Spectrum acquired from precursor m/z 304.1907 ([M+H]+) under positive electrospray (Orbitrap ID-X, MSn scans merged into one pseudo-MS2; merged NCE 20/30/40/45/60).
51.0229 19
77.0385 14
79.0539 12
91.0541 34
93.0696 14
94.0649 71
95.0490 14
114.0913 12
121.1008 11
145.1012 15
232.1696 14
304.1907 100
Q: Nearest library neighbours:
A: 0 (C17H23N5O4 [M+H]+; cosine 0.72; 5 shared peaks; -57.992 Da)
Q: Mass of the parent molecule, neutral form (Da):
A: 303.1834
Q: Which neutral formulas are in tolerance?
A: C18H25NO3 (-0.1 ppm), C16H27F2NS (+0.6 ppm), C13H26ClN5O (+2.8 ppm), C12H26N5O2P (+3.3 ppm), C13H25F4NO2 (+4.2 ppm); 8 CHNOPSFCl formulas within 5 ppm
Q: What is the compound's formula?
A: C18H25NO3
Q: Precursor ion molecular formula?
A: C18H26NO3+
Q: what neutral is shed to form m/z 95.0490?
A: C12H19NO2
Q: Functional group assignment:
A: ester; amide; benzene ring
Q: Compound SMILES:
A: c1cc(NC(=O)CCC2CCCCC2)ccc1C(=O)OCC
